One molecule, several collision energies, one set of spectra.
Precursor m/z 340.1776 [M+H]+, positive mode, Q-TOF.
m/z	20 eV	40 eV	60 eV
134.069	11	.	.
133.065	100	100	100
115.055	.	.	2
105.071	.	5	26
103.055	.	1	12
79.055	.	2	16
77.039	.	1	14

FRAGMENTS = 133.065 C9H9O+, 105.071 C8H9+, 103.055 C8H7+, 79.055 C6H7+, 77.039 C6H5+
FORMULA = C18H21N5O2
SMILES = Nc1nccnc1C(=O)N1CCN(Cc2ccc3c(c2)CCO3)CC1
